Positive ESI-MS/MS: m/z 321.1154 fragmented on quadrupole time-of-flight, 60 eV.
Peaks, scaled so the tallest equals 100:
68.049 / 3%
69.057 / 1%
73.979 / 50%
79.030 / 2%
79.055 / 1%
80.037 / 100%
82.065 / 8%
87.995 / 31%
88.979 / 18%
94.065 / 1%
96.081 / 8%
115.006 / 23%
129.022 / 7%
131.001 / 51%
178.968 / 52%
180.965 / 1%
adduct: [M+H]+
formula: C12H21ClN4O2S
name: 1-[(4-chloro-1-methyl-1H-pyrazol-5-yl)sulfonyl]-N,N-dimethylazepan-4-amine
smiles: CN(C)C1CCCN(S(=O)(=O)c2c(Cl)cnn2C)CC1
